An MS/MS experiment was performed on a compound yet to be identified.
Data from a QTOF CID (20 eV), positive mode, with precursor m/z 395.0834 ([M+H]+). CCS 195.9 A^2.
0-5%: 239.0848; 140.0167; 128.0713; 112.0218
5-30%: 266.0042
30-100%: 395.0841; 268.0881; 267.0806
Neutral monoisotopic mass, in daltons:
394.0754
Formula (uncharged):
C18H19ClN2O4S
Q: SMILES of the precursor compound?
c1(OCc2nc(C)c(C(=O)N3CCC(C)(C(=O)O)C3)s2)ccc(Cl)cc1
